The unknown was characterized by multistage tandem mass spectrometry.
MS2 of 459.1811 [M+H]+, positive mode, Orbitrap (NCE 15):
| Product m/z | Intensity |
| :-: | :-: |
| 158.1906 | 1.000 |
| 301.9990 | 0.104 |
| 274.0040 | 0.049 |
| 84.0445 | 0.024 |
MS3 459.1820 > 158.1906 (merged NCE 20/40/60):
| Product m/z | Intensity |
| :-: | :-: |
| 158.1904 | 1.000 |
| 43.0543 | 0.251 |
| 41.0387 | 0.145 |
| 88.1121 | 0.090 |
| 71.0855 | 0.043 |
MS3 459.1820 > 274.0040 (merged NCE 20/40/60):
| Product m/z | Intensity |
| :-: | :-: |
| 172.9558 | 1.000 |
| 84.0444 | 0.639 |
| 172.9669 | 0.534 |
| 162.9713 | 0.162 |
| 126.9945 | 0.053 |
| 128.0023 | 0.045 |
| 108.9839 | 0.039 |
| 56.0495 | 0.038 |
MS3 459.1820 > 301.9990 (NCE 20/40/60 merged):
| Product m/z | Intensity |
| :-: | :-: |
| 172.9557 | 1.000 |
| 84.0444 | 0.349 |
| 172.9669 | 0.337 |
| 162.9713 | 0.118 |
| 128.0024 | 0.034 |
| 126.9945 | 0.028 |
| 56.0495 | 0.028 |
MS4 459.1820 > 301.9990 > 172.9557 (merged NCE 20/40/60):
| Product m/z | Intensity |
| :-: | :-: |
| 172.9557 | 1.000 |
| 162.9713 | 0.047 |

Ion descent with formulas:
C22H33Cl2N2O4+ -(C12H9Cl2NO4)-> C10H24N+
C22H33Cl2N2O4+ -(C11H23NO)-> C11H10Cl2NO3+
C22H33Cl2N2O4+ -(C10H23N)-> C12H10Cl2NO4+ -(C5H7NO3)-> C7H3Cl2O+
State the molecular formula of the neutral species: C22H32Cl2N2O4. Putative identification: Lorglumide. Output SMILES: CCCCCN(CCCCC)C(=O)C(CCC(=O)O)NC(=O)c1ccc(Cl)c(Cl)c1.
